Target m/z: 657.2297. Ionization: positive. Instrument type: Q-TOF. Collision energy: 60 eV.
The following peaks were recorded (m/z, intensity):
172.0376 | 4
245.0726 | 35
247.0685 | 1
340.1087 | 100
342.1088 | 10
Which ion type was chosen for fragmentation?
[2M+Na]+
What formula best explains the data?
C16H19N3O2S
Structure, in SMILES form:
O=C(CCn1ccccc1=O)N1CCCC(c2nccs2)C1
